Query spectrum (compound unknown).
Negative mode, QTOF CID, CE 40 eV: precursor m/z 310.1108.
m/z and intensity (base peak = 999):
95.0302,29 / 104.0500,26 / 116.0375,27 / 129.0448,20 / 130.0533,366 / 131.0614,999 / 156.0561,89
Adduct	[M-H]-
Neutral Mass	311.1182
Precursor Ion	C16H13FN5O-
Formula	C16H14FN5O
Rdbe	12
Groups	amide, benzene ring, aryl fluoride
Smiles	Cc1cc(C(=O)NCc2cccc(F)c2)ccc1-n1cnnn1
